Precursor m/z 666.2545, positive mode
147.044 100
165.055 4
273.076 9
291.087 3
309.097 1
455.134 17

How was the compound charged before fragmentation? [M+NH4]+. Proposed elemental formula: C35H36O12. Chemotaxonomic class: Hydroxycinnamic acids and derivatives. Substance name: feroxin B. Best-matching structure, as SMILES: CC1CC(OC2OC(COC(=O)C=Cc3ccc(O)cc3)C(OC(=O)C=Cc3ccc(O)cc3)C(O)C2O)Cc2cc(O)cc(O)c21. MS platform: Orbitrap ID-X. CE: NCE 15.
